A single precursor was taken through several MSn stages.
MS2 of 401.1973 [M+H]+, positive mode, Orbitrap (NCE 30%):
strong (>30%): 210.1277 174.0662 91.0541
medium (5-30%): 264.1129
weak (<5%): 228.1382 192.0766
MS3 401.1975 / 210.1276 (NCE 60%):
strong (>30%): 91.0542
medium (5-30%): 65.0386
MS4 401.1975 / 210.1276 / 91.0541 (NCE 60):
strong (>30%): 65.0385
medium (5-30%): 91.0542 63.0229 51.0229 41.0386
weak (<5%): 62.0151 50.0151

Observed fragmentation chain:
C24H25N4O2+, minus C9H9N3O2 gives C15H16N+, minus C8H9N gives C7H7+
FORMULA	C24H24N4O2
SMILES	O=C(CCc1nc2ncccc2[nH]1)N(Cc1ccccc1)CC(O)c1ccccc1
